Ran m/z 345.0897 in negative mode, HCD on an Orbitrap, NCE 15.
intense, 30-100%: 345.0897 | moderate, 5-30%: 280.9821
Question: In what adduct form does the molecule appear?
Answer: [M+Cl]-
Question: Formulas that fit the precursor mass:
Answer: C11H22N2O6S (+1.4 ppm), C12H18N6O2S (-2.9 ppm), C13H24Cl2N2O2 (-3.8 ppm), C20H14N4 (-5.0 ppm); 26 CHNOPSFCl formulas within 5 ppm
Question: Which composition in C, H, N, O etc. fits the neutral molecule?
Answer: C12H18N6O2S
